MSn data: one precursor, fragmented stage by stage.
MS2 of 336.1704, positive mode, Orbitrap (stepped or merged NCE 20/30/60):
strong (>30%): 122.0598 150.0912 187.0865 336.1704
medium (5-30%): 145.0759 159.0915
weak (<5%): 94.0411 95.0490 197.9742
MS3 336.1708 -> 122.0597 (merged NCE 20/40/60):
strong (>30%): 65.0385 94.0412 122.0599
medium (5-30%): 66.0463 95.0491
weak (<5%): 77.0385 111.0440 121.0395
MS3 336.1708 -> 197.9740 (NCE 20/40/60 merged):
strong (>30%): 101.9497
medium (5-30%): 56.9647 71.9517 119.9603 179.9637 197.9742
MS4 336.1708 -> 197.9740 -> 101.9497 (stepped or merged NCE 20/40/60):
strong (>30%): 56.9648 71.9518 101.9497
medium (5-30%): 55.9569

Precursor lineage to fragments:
C20H22N3O2+ -(C13H14N2O)-> C7H8NO+
Q: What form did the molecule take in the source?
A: [M+H]+
Q: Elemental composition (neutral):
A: C20H21N3O2
Q: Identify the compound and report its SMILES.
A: CCOc1ccc(N2CC(c3nc4ccc(C)cc4[nH]3)CC2=O)cc1
